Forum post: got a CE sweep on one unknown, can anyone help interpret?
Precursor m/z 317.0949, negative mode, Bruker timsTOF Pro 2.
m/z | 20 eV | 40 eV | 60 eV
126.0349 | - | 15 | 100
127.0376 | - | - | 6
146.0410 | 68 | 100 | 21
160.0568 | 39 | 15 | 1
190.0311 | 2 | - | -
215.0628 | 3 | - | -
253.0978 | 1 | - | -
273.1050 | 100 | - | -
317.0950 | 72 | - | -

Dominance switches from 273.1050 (C15H14FN2O2-) to 126.0349 (C9H4N-) across the collision energy range.
{"adduct": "[M-H]-", "fragments": "273.1050 C15H14FN2O2-, 146.0410 C9H5FN-, 126.0349 C9H4N-", "formula": "C16H15FN2O4", "smiles": "O=C(O)CC1COCCN1C(=O)c1cc(F)cc2cccnc12"}
